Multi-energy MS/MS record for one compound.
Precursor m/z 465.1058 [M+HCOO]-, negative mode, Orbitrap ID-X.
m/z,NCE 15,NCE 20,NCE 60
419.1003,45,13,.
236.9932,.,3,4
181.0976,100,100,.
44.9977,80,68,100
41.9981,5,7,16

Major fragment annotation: 419.1003 C21H21ClFN2O2S-, 181.0976 C9H13N2O2-, 41.9981 CNO-. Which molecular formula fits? C21H22ClFN2O2S. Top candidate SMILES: C1CC(NC(C)=O)CCC1NC(=O)c1c(F)cccc1Sc1ccc(Cl)cc1. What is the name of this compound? 2-[(4-chlorophenyl)sulfanyl]-N-(4-acetamidocyclohexyl)-6-fluorobenzamide.
